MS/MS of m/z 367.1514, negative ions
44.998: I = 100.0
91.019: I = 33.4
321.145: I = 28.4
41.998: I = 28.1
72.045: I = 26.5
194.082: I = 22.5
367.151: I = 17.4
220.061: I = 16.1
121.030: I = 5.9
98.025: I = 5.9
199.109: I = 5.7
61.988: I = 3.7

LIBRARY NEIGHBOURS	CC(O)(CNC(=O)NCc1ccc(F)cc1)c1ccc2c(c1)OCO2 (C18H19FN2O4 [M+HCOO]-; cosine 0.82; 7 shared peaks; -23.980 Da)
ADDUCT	[M+HCOO]-
NEUTRAL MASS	322.1529
CANDIDATE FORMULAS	C16H22N2O5 (+1.0 ppm), C14H24F2N2O2S (+1.7 ppm), C19H27ClS (+3.1 ppm), C17H18N6O (-3.1 ppm); 19 CHNOPSFCl formulas within 5 ppm
FORMULA	C16H22N2O5
DIAGNOSTIC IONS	41.998 = cyanate
SMILES	CC(O)(CNC(=O)NC1CCOCC1)c1ccc2c(c1)OCO2
INSTRUMENT	Orbitrap ID-X, MSn scans merged into one pseudo-MS2
COLLISION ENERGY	NCE 15/20/40/60 merged
